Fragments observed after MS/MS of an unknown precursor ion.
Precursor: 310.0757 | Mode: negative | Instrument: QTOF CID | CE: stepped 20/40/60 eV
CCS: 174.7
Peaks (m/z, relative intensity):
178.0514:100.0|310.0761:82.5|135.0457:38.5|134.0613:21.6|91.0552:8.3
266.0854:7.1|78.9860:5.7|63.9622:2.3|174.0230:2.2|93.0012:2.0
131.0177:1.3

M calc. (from [M-H]-): 310.0757 + 1.0073 = 311.0830 Da
Even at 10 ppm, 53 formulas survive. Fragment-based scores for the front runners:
C14H17NO5S +0.7 ppm, 100%
C12H19F2NO2S2 +1.4 ppm, 100%
C13H15FN3O3P -1.7 ppm, 99%
C8H18N5O4PS +4.1 ppm, 100%
C12H14FN5O2S -7.2 ppm, 100%
Candidate C14H17NO5S preferred (+0.7 ppm, RDBE 7); candidates such as C12H19F2NO2S2 achieve the same coverage only with more heteroatom kinds.
Product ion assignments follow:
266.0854 C13H16NO3S-, loss of carbon dioxide (CO2)
178.0514 C9H8NO3-, loss of C5H8O2S
135.0457 C8H7O2-, loss of C6H9NO3S
134.0613 C8H8NO-, loss of C6H8O4S
91.0552 C7H7-, loss of C7H9NO5S
Matched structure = 3-{[(1,1-dioxo-1lambda6-thian-3-yl)carbamoyl]methyl}benzoic acid, C14H17NO5S, O=C(Cc1cccc(C(=O)O)c1)NC1CCCS(=O)(=O)C1
